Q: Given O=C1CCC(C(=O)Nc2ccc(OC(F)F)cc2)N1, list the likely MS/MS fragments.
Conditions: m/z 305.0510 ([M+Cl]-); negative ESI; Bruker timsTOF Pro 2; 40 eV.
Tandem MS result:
158.043 (999), 269.074 (646), 138.035 (320), 118.029 (112), 107.037 (106), 134.026 (88), 82.031 (88), 213.050 (77), 107.042 (50), 159.054 (38), 213.045 (36), 218.072 (27), 110.041 (24)
